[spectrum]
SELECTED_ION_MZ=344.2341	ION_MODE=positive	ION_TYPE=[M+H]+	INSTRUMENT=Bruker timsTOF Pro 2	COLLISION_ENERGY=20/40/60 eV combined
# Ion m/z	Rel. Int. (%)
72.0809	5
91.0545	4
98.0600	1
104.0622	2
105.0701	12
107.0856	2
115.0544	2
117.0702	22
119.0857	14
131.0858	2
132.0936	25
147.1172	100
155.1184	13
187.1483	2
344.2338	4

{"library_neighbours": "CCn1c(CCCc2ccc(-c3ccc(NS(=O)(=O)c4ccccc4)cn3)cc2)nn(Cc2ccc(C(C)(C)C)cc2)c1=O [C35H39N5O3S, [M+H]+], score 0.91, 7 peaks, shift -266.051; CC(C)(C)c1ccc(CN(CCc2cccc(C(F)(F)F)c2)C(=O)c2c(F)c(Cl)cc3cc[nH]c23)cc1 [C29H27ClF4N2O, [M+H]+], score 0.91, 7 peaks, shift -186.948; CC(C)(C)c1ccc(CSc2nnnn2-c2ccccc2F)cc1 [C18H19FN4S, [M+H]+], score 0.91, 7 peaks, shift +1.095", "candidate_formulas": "C12H31ClFN7O (+1.6 ppm), C20H29N3O2 (+2.5 ppm), C17H33ClF3N (+4.3 ppm), C17H30F5N (-8.8 ppm), C18H28F3N3 (+9.6 ppm); 20 CHNOPSFCl formulas within 10 ppm", "formula": "C20H29N3O2", "rdbe": "8", "smiles": "CC(C)(C)c1ccc(CNC(=O)NCC2CC(=O)N(C3CC3)C2)cc1", "name": "1-[(4-tert-butylphenyl)methyl]-3-[(1-cyclopropyl-5-oxopyrrolidin-3-yl)methyl]urea"}
